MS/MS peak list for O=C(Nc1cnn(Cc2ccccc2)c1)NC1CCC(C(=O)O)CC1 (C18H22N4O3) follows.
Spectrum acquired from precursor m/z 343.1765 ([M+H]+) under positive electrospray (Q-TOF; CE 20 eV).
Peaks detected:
moz 91.0546 | relInt 33 | id C7H7+; moz 126.0920 | relInt 38 | id C7H12NO+; moz 144.1022 | relInt 19 | id C7H14NO2+; moz 174.1031 | relInt 24 | id C10H12N3+; moz 200.0821 | relInt 21 | id C11H10N3O+; moz 217.1082 | relInt 10 | id C11H13N4O+; moz 343.1770 | relInt 100 | id C18H23N4O3+.
CCS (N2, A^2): 191.4
